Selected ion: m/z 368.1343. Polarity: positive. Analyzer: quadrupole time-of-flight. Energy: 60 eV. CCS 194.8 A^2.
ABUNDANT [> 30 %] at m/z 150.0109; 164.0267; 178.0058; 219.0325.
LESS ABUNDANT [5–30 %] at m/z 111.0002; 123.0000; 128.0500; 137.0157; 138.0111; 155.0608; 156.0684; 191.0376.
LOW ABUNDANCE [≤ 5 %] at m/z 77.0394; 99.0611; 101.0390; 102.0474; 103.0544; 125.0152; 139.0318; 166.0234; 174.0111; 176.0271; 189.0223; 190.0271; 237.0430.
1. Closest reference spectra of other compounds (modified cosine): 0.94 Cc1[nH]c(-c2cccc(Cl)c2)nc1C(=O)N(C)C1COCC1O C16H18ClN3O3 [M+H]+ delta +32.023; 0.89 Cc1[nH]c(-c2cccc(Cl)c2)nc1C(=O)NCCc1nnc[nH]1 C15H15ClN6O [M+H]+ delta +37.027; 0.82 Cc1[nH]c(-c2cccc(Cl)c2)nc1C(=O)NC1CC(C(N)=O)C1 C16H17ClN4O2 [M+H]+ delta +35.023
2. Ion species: [M+H]+
3. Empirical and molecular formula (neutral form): C18H20ClF2N3O
4. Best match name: 2-(3-chlorophenyl)-N-(4,4-difluorocyclohexyl)-N,5-dimethyl-1H-imidazole-4-carboxamide
5. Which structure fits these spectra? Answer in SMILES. Cc1[nH]c(-c2cccc(Cl)c2)nc1C(=O)N(C)C1CCC(F)(F)CC1
